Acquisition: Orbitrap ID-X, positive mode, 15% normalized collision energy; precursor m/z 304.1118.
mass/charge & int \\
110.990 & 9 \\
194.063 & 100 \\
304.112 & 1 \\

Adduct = [M+H]+
Neutral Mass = 303.1041
Formula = C15H17N3O2S
Fragments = 194.063 C10H12NOS+; 110.990 C5H3OS+
Smiles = c1cscc1C(=O)N1CCCC(Oc2ccc(C)nn2)C1
